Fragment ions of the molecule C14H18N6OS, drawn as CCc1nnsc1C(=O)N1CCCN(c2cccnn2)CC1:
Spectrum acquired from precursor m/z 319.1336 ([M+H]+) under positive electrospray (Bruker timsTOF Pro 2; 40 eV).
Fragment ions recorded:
**major, > 30 %** 84.975 113.007 134.072 148.088 162.104
**moderate, 5–30 %** 108.057 122.072 136.088
CCS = 239.3
